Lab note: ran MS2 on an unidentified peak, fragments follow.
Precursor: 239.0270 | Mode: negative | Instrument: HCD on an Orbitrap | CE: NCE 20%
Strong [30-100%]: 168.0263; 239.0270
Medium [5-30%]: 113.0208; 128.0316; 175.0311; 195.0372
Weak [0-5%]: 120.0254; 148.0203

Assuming [M-H]-, what neutral mass results? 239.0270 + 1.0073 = 240.0343 Da.
Considering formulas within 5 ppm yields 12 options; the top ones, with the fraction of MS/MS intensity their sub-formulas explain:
C8H8F4N2S -0.6 ppm, 20%
C7H11Cl2FN4 -0.8 ppm, 7%
C10H6F2N2O3 -1.5 ppm, 100%
C5H7ClF2N6O +2.0 ppm, 9%
C13H5FN2O2 +3.2 ppm, 9%
Discriminating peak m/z 195.0372: C10H6F2N2O3 explains as C9H5F2N2O-; C8H8F4N2S has no candidate.
C10H6F2N2O3 accounts for the largest share of fragment intensity and is selected (-1.5 ppm, RDBE 8).
Product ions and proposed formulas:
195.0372 C9H5F2N2O-, loss of carbon dioxide (CO2)
175.0311 C9H4FN2O-, loss of CHFO2
113.0208 C6H3F2-, loss of C4H2N2O3
Fragments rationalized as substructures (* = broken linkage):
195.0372 *c1nn(-c2ccc(F)cc2F)cc1O
113.0208 *c1ccc(F)cc1F
Formula C10H6F2N2O3 - structure O=C(O)c1nn(-c2ccc(F)cc2F)cc1O.
